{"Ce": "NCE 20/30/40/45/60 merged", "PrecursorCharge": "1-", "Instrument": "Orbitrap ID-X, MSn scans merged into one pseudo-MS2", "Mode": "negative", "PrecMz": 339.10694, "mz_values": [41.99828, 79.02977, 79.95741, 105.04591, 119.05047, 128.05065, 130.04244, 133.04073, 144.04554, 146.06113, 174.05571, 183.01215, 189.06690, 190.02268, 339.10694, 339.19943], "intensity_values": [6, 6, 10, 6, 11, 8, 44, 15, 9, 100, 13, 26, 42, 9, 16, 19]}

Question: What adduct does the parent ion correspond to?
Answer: [M-H]-
Question: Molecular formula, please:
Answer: C15H15F3N4O2
Question: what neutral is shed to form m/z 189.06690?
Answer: C5H5F3N2
Question: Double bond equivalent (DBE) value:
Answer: 9
Question: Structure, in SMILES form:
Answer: O=C(Nc1cnn(CC(F)(F)F)c1)NC1c2ccccc2CC1O
